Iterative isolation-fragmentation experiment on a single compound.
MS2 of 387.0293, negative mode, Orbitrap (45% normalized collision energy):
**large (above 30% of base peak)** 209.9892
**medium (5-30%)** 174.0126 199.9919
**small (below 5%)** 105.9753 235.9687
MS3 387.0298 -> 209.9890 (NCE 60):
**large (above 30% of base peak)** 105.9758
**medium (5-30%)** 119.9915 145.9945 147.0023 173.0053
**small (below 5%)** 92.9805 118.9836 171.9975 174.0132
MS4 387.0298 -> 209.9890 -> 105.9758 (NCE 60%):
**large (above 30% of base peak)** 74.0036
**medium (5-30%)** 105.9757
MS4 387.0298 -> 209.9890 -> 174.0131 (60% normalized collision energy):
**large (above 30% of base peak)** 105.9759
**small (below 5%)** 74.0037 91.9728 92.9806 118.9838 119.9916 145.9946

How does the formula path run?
C15H11ClF3N4OS- -(C7H6F3NO)-> C8H5ClN3S- -(ClH)-> C8H4N3S-
- Adduct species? [M-H]-
- Top-ranked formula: C15H12ClF3N4OS
- In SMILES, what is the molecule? O=C(Nc1cnc(-c2ccc(Cl)s2)nc1)N1CC2CC2(C(F)(F)F)C1
